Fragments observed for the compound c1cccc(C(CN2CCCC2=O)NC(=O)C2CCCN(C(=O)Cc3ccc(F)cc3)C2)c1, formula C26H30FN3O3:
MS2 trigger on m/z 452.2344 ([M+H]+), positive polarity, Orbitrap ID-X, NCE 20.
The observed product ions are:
LARGE, over 30% | 188.107
MEDIUM, 5 to 30% | 452.234, 316.202, 248.108, 187.123
SMALL, up to 5% | 205.134, 112.076
